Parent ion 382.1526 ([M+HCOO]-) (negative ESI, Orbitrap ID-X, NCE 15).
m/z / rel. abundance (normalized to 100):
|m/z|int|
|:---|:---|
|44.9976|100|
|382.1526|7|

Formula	C17H24ClN3O2
Smiles	O=C(NCc1ccc(Cl)cc1)NC1CCN(C2CCOCC2)C1
Name	1-[(4-Chlorophenyl)methyl]-3-[1-(oxan-4-yl)pyrrolidin-3-yl]urea
